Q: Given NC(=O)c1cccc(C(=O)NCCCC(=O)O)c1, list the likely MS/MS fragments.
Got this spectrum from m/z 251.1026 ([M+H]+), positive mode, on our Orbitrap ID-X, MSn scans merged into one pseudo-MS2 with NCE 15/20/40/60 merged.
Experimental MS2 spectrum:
* 148.039|100 C8H6NO2+
* 75.023|54 C6H3+
* 65.038|44
* 92.049|37 C6H6N+
* 103.018|28 C7H3O+
* 120.044|26 C7H6NO+
* 111.044|12
* 138.055|9
